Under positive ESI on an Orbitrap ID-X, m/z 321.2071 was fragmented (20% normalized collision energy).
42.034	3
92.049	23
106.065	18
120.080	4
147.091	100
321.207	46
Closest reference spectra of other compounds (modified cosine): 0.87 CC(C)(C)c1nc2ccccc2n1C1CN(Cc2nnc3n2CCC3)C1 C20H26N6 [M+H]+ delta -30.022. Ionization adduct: [M+H]+. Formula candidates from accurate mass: C20H24N4 (-0.9 ppm), C17H33FS2 (-3.0 ppm), C19H28O4 (+3.3 ppm), C17H30F2OS (+4.0 ppm), C17H25FN4O (-4.4 ppm); 9 CHNOPSFCl formulas within 5 ppm. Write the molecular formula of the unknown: C20H24N4. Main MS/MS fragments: 147.091 C9H11N2+; 120.080 C8H10N+; 106.065 C7H8N+; 92.049 C6H6N+; 42.034 C2H4N+. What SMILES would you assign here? CC(C)(C)c1nc2ccccc2n1C1CN(Cc2cccnc2)C1.
